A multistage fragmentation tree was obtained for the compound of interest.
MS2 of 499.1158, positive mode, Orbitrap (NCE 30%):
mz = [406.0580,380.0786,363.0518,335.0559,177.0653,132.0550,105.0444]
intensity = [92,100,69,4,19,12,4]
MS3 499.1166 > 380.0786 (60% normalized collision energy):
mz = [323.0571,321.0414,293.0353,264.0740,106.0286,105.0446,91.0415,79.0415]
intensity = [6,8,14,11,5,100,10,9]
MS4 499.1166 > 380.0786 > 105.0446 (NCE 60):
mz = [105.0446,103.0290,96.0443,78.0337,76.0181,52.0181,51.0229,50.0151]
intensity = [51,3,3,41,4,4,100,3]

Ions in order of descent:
C23H18F3N6O2S+ -(C7H5NO)-> C16H13F3N5OS+ -(C10H8F3N3OS)-> C6H5N2+
Q: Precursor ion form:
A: [M+H]+
Q: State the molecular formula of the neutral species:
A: C23H17F3N6O2S
Q: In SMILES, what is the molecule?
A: O=C(CSc1nnc(-c2ccncc2)n1-c1cccc(C(F)(F)F)c1)NC(=O)Nc1ccccc1
